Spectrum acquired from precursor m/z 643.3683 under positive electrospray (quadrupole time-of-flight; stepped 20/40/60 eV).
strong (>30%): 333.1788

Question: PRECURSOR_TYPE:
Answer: [2M+Na]+
Question: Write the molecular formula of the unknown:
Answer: C16H26N2O4
Question: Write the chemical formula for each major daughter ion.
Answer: 333.1788 C16H26N2NaO4+
